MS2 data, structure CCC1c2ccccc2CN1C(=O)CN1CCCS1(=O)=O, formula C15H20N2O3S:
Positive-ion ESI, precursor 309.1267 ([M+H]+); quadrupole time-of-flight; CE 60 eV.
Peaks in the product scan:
91.0549 = 1000 "C7H7+"
116.0625 = 234 "C9H8+"
131.0860 = 161 "C10H11+"
115.0547 = 159 "C9H7+"
129.0703 = 115 "C10H9+"
134.0277 = 76 "C4H8NO2S+"
128.0626 = 55 "C10H8+"
103.0549 = 26 "C8H7+"
Ion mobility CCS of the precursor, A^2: 170.9
